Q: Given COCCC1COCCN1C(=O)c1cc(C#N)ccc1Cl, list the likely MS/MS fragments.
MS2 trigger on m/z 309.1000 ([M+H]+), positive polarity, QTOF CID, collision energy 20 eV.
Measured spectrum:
163.990 155 C8H3ClNO+
249.043 248 C12H10ClN2O2+
277.074 999 C14H14ClN2O2+
